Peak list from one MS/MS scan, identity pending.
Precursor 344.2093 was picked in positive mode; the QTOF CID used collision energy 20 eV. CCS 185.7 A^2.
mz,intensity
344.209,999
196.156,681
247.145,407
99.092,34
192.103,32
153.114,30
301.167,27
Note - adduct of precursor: [M+H]+
Formula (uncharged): C18H25N5O2
SMILES: CCc1nc(CN2CCN(C(=O)Cc3ccc(OC)cc3)CC2)n[nH]1
